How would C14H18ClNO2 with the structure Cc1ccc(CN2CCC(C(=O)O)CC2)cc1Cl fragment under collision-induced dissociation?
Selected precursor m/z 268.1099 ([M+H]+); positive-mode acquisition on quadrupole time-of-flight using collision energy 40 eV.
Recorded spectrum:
77.0397		6 <C6H5+>;
103.0551		17 <C8H7+>;
104.0624		5 <C8H8+>;
139.0316		100 <C8H8Cl+>
